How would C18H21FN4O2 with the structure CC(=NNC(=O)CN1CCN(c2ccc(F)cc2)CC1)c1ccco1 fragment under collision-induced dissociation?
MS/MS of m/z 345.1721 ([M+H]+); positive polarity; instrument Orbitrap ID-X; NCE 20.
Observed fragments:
#Mass	Rel. Int.	assignment
138.071	3	C8H9FN+
155.098	4
178.090	3	C10H11FN2+
179.098	3	C10H12FN2+
191.098	4	C11H12FN2+
193.113	49	C11H14FN2+
224.071	22
236.119	10	C12H15FN3O+
250.123	3
345.172	100	C18H22FN4O2+
